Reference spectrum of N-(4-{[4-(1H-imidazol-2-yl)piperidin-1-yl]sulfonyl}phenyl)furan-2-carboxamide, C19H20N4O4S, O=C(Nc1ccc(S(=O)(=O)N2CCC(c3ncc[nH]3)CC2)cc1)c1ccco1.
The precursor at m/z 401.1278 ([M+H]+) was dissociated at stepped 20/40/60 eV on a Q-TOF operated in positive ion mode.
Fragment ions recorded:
major (over 30%):
401.1288 [C19H21N4O4S+]
moderate (5 to 30%):
69.0449 [C3H5N2+], 82.0651 [C5H8N+], 95.0129 [C5H3O2+], 95.0605 [C5H7N2+], 150.1032 [C8H12N3+], 152.1189 [C8H14N3+], 186.0558 [C11H8NO2+], 214.0651, 250.0172 [C11H8NO4S+]
minor (up to 5%):
93.0336, 202.0506
Collision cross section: 189.4
